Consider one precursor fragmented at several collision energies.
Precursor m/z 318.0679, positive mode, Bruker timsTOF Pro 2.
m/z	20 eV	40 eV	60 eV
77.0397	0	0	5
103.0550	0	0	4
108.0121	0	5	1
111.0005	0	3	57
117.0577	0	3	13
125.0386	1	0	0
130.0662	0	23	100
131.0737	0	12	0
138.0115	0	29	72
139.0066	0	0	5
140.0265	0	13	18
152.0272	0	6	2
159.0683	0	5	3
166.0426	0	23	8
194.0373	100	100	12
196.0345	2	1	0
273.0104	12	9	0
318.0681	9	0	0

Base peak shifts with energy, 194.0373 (C10H9ClNO+) first, then 130.0662 (C9H8N+) at the top of the ramp.
adduct	[M+H]+
fragments	273.0104 C10H10ClN2O3S+, 194.0373 C10H9ClNO+, 140.0265 C7H7ClN+, 131.0737 C9H9N+, 130.0662 C9H8N+, 117.0577 C8H7N+, 111.0005 C4H3N2S+
formula	C12H16ClN3O3S
smiles	N(C1CC(=O)N(c2ccccc2Cl)C1)S(=O)(=O)N(C)C
